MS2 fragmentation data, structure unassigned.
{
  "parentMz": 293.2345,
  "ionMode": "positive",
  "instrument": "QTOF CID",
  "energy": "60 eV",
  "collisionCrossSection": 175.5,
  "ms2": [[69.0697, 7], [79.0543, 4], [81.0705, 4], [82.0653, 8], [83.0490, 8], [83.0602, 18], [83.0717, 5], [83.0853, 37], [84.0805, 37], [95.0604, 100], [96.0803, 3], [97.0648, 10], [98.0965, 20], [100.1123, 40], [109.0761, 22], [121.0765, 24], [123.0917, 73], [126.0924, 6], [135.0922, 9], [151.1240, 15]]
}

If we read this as [M+H]+, the neutral should be 293.2345 - 1.0073 = 292.2272 Da.
We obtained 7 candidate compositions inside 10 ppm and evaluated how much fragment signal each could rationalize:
C13H29FN4O2 -0.8 ppm, 31%
C16H28N4O +3.1 ppm, 99%
C9H25FN10 +8.4 ppm, 39%
m/z 126.0924 -> C7H12NO+ (from C16H28N4O); no match within C9H25FN10.
C16H28N4O explains the most fragment signal, so it is taken as the formula (+3.1 ppm, 5 rings plus double bonds).
How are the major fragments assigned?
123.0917 C7H11N2+, loss of C9H18N2O
121.0765 C7H9N2+, loss of C9H20N2O
109.0761 C6H9N2+, loss of C10H20N2O
100.1123 C6H14N+, loss of C10H15N3O
95.0604 C5H7N2+, loss of C11H22N2O
84.0805 C5H10N+, loss of C11H19N3O
83.0853 C6H11+, loss of C10H18N4O
Cleavage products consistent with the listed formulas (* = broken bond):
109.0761 *CC(*)c1ccnn1C
100.1123 *N1CCC(C)(C)C1
95.0604 *C(*)c1ccnn1C
83.0853 *CCC(C)(C)C*
Solution: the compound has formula C16H28N4O and SMILES CC(C)C(CNC(=O)N1CCC(C)(C)C1)c1ccnn1C.
